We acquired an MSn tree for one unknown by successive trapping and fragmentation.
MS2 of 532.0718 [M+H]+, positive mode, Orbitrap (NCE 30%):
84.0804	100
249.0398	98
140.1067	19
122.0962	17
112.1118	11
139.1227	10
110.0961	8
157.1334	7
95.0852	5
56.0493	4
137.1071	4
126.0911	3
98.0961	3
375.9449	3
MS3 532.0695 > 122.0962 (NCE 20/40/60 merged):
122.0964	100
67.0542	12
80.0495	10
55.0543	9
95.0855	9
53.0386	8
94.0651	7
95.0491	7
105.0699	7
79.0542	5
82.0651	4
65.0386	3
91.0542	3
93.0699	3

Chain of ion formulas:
C21H22F3IN3O2+ -(C13H10F3IN2O2)-> C8H12N+
Best-fit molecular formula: C21H21F3IN3O2. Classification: Benzene and substituted derivatives / Benzoic acids and derivatives. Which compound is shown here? Cobimetinib. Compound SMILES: O=C(c1ccc(F)c(F)c1Nc1ccc(I)cc1F)N1CC(O)(C2CCCCN2)C1.
